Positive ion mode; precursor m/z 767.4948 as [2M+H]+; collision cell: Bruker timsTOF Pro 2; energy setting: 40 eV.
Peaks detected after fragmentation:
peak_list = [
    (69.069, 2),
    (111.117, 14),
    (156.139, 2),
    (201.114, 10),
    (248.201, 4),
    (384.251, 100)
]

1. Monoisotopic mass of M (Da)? 383.2434
2. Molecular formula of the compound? C20H29N7O
3. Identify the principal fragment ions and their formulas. 384.251 C20H30N7O+, 248.201 C16H26NO+, 111.117 C8H15+
4. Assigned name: 1-methyl-N-[6-({[1,2,3,4]tetrazolo[1,5-b]pyridazin-6-yl}amino)spiro[3.3]heptan-2-yl]cycloheptane-1-carboxamide
5. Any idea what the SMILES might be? CC1(C(=O)NC2CC3(C2)CC(Nc2ccc4nnnn4n2)C3)CCCCCC1
